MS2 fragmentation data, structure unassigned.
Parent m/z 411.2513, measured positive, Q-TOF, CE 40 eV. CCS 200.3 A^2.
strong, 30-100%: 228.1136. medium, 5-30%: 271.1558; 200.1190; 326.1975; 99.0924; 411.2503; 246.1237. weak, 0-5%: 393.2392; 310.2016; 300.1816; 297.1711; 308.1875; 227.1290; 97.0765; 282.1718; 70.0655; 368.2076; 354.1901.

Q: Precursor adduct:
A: [M+H]+
Q: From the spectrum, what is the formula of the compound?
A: C22H30N6O2
Q: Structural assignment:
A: Cc1cc(C(=O)N2CCN(CC(=O)NC3CC3)CC2)c2nc3n(c2n1)CCCCC3
